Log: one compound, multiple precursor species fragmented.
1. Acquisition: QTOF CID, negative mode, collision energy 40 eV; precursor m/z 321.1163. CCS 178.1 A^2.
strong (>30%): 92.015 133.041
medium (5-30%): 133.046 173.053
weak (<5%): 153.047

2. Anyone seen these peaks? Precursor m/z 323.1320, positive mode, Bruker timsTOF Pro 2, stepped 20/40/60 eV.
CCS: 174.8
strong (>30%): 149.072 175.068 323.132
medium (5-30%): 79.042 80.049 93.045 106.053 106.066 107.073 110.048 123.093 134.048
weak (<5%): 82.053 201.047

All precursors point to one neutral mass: 322.1236 from 321.1163 as [M-H]-, 322.1247 from 323.1320 as [M+H]+.
FORMULA	C15H16F2N4O2
FRAGMENTS	from the [M+H]+ precursor, 201.047 C8H7F2N2O2+; 175.068 C7H9F2N2O+; 82.053 C4H6N2+; 80.049 C5H6N+
SMILES	CC(NC(=O)Nc1cccc(OCC(F)F)n1)c1ccncc1
NAME	3-[6-(2,2-difluoroethoxy)pyridin-2-yl]-1-[1-(pyridin-4-yl)ethyl]urea
